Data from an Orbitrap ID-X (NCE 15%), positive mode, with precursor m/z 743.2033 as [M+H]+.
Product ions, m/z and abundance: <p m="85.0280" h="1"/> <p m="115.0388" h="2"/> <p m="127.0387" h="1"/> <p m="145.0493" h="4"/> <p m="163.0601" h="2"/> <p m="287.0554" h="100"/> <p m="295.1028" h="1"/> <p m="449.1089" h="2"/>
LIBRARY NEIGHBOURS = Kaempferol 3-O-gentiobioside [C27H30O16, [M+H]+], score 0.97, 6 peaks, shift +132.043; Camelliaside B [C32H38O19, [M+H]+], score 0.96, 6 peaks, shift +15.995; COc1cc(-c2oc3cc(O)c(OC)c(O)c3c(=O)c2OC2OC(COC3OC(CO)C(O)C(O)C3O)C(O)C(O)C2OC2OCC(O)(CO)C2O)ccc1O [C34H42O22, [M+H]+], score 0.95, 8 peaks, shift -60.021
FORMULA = C32H38O20
PRECURSOR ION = C32H39O20+
FRAGMENTS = 287.0554 C15H11O6+; 145.0493 C6H9O4+
CLASS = Phenylpropanoids and polyketides > Flavonoids > Flavonoid glycosides
SMILES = O=c1c(OC2OC(CO)C(O)C(OC3OC(CO)C(O)C(O)C3OC3OCC(O)C(O)C3O)C2O)c(-c2ccc(O)cc2)oc2cc(O)cc(O)c12
